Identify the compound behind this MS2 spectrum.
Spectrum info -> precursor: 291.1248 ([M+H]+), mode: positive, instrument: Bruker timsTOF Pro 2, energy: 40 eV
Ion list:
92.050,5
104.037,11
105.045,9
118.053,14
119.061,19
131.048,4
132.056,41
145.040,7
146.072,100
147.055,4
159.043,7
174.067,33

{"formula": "C17H14N4O", "rdbe": "13", "groups": "amide; aniline nitrogen; nitrile; benzene ring; pyridine; alkyne", "smiles": "C(#N)c1ccc(N(C)CC(=O)Nc2cccc(C#C)c2)cn1"}
